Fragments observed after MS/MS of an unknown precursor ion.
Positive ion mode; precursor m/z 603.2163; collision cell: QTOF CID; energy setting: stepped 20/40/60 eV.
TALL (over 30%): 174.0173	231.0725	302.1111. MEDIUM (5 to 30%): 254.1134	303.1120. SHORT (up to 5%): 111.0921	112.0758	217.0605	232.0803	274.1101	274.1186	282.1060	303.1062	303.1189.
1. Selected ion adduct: [2M+H]+
2. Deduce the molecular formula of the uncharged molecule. C13H14F3N3O2
3. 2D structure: CC1C(=O)N(C)CCN1C(=O)c1cccnc1C(F)(F)F
4. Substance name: 1,3-dimethyl-4-[2-(trifluoromethyl)pyridine-3-carbonyl]piperazin-2-one
